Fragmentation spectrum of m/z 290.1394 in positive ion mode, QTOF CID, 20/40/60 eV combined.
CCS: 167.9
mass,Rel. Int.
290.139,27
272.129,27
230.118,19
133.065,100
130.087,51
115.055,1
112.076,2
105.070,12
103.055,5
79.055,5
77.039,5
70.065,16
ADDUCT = [M+H]+
NEUTRAL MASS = 289.1314
PRECURSOR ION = C16H20NO4+
FRAGMENTS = 272.129 C16H18NO3+, 230.118 C14H16NO2+, 133.065 C9H9O+, 130.087 C6H12NO2+, 70.065 C4H8N+
NEUTRAL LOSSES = H2O (water) to 272.129, C2H4O2 (acetic acid) to 230.118
DIAGNOSTIC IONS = 77.039 = phenyl; 70.065 = pyrrolinium (proline/pyrrolidine immonium)
FORMULA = C16H19NO4
RDBE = 8
GROUPS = carboxylic acid, amide, benzene ring, pyrrolidine
NAME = 2-{1-[2-(2,3-dihydro-1-benzofuran-5-yl)acetyl]pyrrolidin-2-yl}acetic acid
SMILES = O=C(O)CC1CCCN1C(=O)Cc1ccc2c(c1)CCO2
